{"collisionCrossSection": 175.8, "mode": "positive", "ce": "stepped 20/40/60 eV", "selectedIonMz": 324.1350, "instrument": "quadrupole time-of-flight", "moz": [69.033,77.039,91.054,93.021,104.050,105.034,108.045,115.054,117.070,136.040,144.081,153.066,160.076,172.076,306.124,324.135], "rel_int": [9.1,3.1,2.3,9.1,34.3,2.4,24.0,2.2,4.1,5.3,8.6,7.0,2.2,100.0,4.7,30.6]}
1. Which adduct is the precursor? [M+H]+
2. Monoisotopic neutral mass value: 323.1270
3. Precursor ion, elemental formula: C18H18N3O3+
4. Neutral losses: H2O (water) to 306.124
5. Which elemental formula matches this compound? C18H17N3O3
6. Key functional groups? amide, methoxy, benzene ring, pyridine
7. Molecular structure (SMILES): COc1cccc(C(=O)NCCc2coc(-c3ccccc3)n2)n1
8. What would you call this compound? 6-methoxy-N-[2-(2-phenyl-1,3-oxazol-4-yl)ethyl]pyridine-2-carboxamide
